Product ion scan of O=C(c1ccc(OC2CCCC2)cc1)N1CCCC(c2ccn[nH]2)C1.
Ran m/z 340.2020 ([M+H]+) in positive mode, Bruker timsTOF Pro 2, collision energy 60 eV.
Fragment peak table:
65.039 6
93.034 40
121.029 100
Collision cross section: 189.1
